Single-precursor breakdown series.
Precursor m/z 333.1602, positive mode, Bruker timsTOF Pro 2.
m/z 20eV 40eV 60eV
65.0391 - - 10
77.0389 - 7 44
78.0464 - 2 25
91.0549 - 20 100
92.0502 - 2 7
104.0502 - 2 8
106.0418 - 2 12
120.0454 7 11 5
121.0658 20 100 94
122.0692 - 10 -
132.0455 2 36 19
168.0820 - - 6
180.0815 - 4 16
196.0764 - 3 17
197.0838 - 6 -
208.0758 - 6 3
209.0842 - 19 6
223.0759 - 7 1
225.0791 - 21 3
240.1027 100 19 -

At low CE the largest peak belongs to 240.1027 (C15H14NO2+); by high CE, 91.0549 (C7H7+) is largest.
Adduct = [M+H]+
Formula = C21H20N2O2
Smiles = c1cccc(C(=O)Nc2ccccc2)c1NCc1cccc(OC)c1
Name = 2-{[(3-methoxyphenyl)methyl]amino}-N-phenylbenzamide
